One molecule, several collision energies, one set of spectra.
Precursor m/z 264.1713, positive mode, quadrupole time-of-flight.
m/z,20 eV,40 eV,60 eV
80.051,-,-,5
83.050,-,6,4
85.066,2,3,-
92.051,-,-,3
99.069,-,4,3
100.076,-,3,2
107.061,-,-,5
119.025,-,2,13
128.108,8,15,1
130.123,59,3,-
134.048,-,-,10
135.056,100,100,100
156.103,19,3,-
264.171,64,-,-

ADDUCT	[M+H]+
FRAGMENTS	156.103 C8H14NO2+, 135.056 C7H7N2O+, 130.123 C7H16NO+, 128.108 C7H14NO+, 119.025 C6H3N2O+
FORMULA	C14H21N3O2
SMILES	CCN(CC1CCCO1)C(=O)Nc1ccnc(C)c1
NAME	3-ethyl-1-(2-methylpyridin-4-yl)-3-[(oxolan-2-yl)methyl]urea
